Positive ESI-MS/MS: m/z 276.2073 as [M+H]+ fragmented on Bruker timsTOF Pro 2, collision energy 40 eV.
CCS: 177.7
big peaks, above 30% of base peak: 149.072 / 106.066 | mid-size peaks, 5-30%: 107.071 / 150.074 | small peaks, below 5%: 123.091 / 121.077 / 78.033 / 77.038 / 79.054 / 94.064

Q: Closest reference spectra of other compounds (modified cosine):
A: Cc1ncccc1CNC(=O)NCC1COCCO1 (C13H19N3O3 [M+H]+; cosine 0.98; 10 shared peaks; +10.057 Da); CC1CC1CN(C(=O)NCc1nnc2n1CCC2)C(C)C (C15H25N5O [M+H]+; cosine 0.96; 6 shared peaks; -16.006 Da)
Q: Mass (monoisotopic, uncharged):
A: 275.1998
Q: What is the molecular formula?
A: C16H25N3O
Q: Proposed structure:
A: Cc1ncccc1CNC(=O)NC1CC1CC(C)(C)C
